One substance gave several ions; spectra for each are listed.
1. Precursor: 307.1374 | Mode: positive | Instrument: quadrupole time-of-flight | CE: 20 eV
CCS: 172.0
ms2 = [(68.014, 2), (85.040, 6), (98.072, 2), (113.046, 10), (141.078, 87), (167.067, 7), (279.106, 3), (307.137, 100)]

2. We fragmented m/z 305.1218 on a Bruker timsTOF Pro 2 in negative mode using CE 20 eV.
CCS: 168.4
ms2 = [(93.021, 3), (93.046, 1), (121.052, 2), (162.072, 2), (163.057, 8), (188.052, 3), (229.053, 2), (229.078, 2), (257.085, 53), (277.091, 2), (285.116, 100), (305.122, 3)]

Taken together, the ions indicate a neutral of 306.1301 from 307.1374 as [M+H]+, 306.1291 from 305.1218 as [M-H]-.
FORMULA: C15H16F2N4O
FRAGMENTS: from the [M-H]- precursor, 285.116 C15H14FN4O-; 257.085 C13H10FN4O-; 93.021 C3HN4-
SMILES: CCn1nncc1C(=O)NC1(c2ccc(F)cc2F)CCC1
NAME: N-[1-(2,4-difluorophenyl)cyclobutyl]-1-ethyl-1H-1,2,3-triazole-5-carboxamide
